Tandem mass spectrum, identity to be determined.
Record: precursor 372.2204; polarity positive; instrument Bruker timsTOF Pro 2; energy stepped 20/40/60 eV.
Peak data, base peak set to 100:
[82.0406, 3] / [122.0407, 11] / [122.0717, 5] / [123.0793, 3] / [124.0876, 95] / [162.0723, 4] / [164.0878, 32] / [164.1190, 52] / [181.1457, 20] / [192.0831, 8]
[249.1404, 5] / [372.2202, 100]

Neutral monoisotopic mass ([M+H]+): 372.2204 - 1.0073 = 371.2131 Da
Mass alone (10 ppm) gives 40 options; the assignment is C20H26FN5O, error +2.7 ppm, RDBE 10.
What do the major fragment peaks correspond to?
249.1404 C14H18FN2O+, loss of C6H9N3
192.0831 C11H11FNO+, loss of C9H16N4
164.0878 C10H11FN+, loss of C10H16N4O
162.0723 C10H9FN+, loss of C10H18N4O
123.0793 C8H11O+, loss of C12H16FN5
122.0717 C6H8N3+, loss of C14H19FN2O
122.0407 C7H5FN+, loss of C13H22N4O
Portions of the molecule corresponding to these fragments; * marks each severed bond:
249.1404 *C(C)(C)NC(=O)C1CCN(c2ccccc2F)C1
192.0831 *C(=O)C1CCN(c2ccccc2F)C1
164.0878 *C1CCN(c2ccccc2F)C1
162.0723 *C1CCN(c2ccccc2F)C1
These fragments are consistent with 1-(2-fluorophenyl)-N-(2-{5H,6H,7H,8H-[1,2,4]triazolo[4,3-a]pyridin-3-yl}propan-2-yl)pyrrolidine-3-carboxamide, C20H26FN5O (c1ccc(F)c(N2CCC(C(=O)NC(C)(C)c3nnc4n3CCCC4)C2)c1).
